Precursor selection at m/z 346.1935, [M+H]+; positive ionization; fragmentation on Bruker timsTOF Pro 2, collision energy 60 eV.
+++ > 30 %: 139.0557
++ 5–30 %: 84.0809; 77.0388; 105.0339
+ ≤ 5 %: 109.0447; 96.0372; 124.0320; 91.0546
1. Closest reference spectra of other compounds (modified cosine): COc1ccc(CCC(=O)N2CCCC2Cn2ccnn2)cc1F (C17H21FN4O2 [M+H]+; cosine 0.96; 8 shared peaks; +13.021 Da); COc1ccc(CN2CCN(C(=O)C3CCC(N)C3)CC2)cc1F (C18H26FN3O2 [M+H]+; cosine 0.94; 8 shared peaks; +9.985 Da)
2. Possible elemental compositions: C14H27F4N3S (+0.1 ppm), C12H24FN9S (+0.8 ppm), C19H24FN3O2 (+2.8 ppm), C17H23F4N3 (+9.9 ppm); 39 CHNOPSFCl formulas within 10 ppm
3. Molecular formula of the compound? C19H24FN3O2
4. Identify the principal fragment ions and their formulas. 139.0557 C8H8FO+; 109.0447 C7H6F+; 105.0339 C7H5O+; 84.0809 C5H10N+; 77.0388 C6H5+
5. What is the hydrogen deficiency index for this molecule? 9
6. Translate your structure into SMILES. COc1ccc(CCC(=O)N2CCCC2Cn2cc(C)cn2)cc1F
